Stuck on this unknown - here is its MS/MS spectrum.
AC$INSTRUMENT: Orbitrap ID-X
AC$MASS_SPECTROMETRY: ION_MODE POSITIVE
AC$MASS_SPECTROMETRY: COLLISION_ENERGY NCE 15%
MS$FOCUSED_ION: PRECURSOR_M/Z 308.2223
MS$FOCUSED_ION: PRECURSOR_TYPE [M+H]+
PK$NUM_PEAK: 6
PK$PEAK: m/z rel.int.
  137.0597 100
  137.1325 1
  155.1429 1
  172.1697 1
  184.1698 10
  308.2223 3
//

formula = C18H29NO3
rdbe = 5
name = Dihydrocapsaicin
smiles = C(CCCCC(C)C)CC(=O)NCc1ccc(O)c(OC)c1
